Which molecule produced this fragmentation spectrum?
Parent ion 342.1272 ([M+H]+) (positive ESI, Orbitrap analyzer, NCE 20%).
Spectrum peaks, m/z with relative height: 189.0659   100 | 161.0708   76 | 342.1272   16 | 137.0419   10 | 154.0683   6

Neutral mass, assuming [M+H]+: 342.1272 - 1.0073 = 341.1199 Da.
There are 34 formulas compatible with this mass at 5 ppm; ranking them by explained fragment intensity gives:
C18H19N3O2S +0.4 ppm, 100%
C10H15N9O5 +0.9 ppm, 100%
C15H20FN3O3S -3.0 ppm, 100%
Both C18H19N3O2S and C10H15N9O5 annotate the same product ions, yet the formula is C18H19N3O2S (+0.4 ppm, RDBE 11).
Explained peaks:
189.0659 C10H9N2O2+, loss of C8H11NS
161.0708 C9H9N2O+, loss of C9H11NOS
154.0683 C8H12NS+, loss of C10H8N2O2
137.0419 C8H9S+, loss of C10H11N3O2
Fragments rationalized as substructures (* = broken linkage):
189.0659 *C(=O)Cn1c(=O)n(C)c2ccccc21
161.0708 *Cn1c(=O)n(C)c2ccccc21
154.0683 *N1CCCC1c1ccsc1
137.0419 *CCCC(*)c1ccsc1
The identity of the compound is Cn1c(=O)n(CC(=O)N2CCCC2c2ccsc2)c2ccccc21, formula C18H19N3O2S.
